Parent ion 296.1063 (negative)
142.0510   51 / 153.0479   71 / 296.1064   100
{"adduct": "[M-H]-", "formula": "C15H20ClNO3", "precursor_ion": "C15H19ClNO3-", "fragments": "153.0479 C9H10Cl-, 142.0510 C6H8NO3-", "smiles": "CC(C)(C(=O)NCC1(O)CCOC1)c1cccc(Cl)c1", "instrument": "Bruker timsTOF Pro 2", "collision_energy": "stepped 20/40 eV", "ccs": "171.3"}
